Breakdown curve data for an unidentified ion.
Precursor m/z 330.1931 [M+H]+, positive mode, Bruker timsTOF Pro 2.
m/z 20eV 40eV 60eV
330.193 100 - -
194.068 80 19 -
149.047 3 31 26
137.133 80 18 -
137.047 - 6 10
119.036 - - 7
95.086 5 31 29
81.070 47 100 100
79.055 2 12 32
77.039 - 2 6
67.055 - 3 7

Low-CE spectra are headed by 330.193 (C17H24N5O2+); high-CE spectra are headed by 81.070 (C6H9+).
Q: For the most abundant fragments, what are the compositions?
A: 194.068 C7H8N5O2+, 149.047 C6H5N4O+, 137.133 C10H17+, 137.047 C5H5N4O+, 95.086 C7H11+, 81.070 C6H9+, 79.055 C6H7+
Q: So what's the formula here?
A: C17H23N5O2
Q: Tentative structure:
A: CC1(C)C2CCC1(C)C(NC(=O)Cn1[nH]cc3c(=O)ncnc1-3)C2
